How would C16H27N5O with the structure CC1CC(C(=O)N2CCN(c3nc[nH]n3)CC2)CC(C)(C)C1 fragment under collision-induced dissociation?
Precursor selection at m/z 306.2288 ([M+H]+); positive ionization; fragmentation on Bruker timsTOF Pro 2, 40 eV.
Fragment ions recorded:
# Intense, over 30%
111.067 154.110
# Moderate, 5 to 30%
69.071 83.087 125.133 152.094
Collision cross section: 178.6
